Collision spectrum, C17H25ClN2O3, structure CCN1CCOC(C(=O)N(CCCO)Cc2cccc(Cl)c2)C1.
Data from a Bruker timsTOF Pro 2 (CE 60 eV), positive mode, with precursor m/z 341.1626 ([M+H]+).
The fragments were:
125.016 999 C7H6Cl+
114.092 290 C6H12NO+
99.000 81
89.039 157 C7H5+
86.097 143 C5H12N+
86.061 27 C4H8NO+
85.053 41 C4H7NO+
84.081 476 C5H10N+
